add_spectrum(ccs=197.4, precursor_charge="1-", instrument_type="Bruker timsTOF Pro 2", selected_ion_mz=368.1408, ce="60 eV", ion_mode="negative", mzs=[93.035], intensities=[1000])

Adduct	[M-H]-
Candidate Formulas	C23H19N3O2 (+0.9 ppm), C13H17F2N9O2 (+2.0 ppm), C10H23F4N5O3S (+6.2 ppm); 76 CHNOPSFCl formulas within 10 ppm
Formula	C23H19N3O2
Fragments	93.035 C6H5O-
Groups	amide; benzene ring; pyridine
Smiles	O=C(NCCOc1ccccc1)c1cc(-c2ccncc2)nc2ccccc12
Name	N-(2-phenoxyethyl)-2-(pyridin-4-yl)quinoline-4-carboxamide
